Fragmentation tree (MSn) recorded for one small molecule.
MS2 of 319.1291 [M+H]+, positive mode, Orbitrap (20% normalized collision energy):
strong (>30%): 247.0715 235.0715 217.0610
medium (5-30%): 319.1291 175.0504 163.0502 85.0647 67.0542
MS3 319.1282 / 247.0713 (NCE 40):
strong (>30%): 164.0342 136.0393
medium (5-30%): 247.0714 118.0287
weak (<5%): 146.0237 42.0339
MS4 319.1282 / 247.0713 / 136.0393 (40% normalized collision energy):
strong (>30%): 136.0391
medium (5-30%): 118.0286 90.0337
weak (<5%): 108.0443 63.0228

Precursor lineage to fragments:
C16H19N2O5+, minus C4H8O gives C12H11N2O4+, minus C5H5NO2 gives C7H6NO2+
1. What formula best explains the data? C16H18N2O5
2. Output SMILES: c1cc2occc2c(C(=O)N(CCC(=O)O)C2CCOCC2)n1
